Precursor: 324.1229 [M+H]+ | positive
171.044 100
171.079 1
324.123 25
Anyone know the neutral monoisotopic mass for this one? 323.1158
What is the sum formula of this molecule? C19H17NO4
Which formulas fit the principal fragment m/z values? 171.044 C11H7O2+
Which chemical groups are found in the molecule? amide; methoxy; benzene ring
Proposed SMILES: COc1ccc(NC(=O)C2=Cc3ccccc3OC=C2)c(OC)c1
Instrument: Orbitrap ID-X
CE: NCE 15
